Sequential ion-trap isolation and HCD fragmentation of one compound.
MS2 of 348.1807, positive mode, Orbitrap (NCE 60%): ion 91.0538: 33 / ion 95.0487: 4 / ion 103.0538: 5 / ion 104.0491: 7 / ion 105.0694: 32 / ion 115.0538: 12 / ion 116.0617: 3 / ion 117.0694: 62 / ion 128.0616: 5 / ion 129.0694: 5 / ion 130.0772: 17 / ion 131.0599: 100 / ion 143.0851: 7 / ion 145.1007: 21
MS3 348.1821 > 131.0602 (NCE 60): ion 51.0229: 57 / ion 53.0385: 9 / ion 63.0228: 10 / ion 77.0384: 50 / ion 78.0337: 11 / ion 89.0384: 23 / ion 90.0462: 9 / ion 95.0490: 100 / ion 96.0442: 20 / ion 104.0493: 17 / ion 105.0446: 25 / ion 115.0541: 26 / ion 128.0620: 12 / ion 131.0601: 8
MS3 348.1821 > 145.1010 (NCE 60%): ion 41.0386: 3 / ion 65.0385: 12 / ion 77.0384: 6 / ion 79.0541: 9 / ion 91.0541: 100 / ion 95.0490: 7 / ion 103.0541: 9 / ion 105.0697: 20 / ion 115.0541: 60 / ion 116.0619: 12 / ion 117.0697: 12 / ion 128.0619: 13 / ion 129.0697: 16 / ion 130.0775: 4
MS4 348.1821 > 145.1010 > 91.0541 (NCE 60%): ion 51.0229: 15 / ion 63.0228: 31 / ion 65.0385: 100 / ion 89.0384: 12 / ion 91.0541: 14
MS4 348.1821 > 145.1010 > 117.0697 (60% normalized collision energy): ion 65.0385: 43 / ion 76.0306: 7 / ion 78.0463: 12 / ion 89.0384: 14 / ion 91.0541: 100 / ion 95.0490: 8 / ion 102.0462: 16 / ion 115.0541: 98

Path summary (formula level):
C20H22N5O+ -(C9H9N5O)-> C11H13+ -(C4H6)-> C7H7+
C20H22N5O+ -(C9H9N5O)-> C11H13+ -(C2H4)-> C9H9+
{"adduct": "[M+H]+", "formula": "C20H21N5O", "smiles": "CCC1c2ccccc2CCN1C(=O)Cc1ccc(-n2cnnn2)cc1"}
